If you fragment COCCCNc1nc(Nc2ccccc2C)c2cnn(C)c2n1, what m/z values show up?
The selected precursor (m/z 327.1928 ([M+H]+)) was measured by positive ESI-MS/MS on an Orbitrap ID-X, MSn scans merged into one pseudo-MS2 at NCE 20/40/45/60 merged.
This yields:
[91.0541/229(C7H7+) 116.0493/75 212.1056/110 238.1087/390(C13H12N5+) 254.1274/78 267.1353/777(C14H15N6+) 295.1667/244(C16H19N6+) 327.1923/999(C17H23N6O+)]
